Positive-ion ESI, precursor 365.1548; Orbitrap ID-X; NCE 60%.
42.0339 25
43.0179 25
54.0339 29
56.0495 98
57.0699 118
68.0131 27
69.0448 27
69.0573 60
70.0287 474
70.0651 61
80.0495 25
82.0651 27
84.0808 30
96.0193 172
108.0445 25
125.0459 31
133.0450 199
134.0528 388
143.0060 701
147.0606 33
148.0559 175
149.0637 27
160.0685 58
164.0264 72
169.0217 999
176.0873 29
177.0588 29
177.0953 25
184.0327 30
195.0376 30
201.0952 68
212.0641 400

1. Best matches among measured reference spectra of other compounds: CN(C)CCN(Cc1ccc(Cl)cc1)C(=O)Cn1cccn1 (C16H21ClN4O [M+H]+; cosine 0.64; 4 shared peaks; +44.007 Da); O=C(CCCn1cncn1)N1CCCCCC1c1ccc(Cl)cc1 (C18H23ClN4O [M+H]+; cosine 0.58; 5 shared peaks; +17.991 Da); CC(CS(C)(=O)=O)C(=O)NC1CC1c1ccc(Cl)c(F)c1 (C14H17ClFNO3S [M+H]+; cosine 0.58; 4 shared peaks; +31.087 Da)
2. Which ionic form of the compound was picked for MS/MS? [M+H]+
3. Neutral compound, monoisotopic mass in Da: 364.1466
4. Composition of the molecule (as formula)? C18H22ClFN4O
5. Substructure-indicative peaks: 70.0651 = pyrrolinium (proline/pyrrolidine immonium); 57.0699 = butyl cation
6. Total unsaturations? 9
7. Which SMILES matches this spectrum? CC(C)(C)n1cc(C(=O)N2CCCC2Cc2c(F)cccc2Cl)nn1
